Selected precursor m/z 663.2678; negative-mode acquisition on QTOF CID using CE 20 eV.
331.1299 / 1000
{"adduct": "[2M-H]-", "formula": "C17H20N2O5", "fragments": "331.1299 C17H19N2O5-", "rdbe": "9"}
